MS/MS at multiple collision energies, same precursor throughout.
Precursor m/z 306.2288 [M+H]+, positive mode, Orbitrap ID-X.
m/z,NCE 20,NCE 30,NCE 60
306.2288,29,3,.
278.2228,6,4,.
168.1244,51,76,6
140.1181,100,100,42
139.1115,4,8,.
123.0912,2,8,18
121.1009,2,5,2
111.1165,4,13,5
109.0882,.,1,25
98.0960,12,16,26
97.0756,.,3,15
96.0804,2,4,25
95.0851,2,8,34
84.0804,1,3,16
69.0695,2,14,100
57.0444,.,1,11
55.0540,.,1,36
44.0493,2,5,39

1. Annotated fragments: 168.1244 C7H14N5+, 111.1165 C8H15+, 109.0882 C7H11N+, 98.0960 C6H12N+, 96.0804 C6H10N+, 95.0851 C7H11+, 84.0804 C5H10N+, 69.0695 C5H9+
2. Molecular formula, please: C16H27N5O
3. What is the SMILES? CC1CCCCC1CC(=O)N1CCCC(Cc2nn[nH]n2)C1
